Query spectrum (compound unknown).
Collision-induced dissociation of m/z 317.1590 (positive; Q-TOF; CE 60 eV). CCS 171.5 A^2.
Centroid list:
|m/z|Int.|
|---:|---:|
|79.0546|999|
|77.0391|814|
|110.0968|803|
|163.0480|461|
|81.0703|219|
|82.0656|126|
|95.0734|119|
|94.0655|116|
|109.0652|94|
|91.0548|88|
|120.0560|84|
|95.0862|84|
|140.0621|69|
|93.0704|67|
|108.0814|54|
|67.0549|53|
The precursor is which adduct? [M+H]+
Molecular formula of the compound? C14H19F3N4O
Structural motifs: amide, secondary amine, pyrazole, trifluoromethyl
Inferred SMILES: Cn1ncc(C(F)(F)F)c1CNC(=O)C1NCC12CCCC2
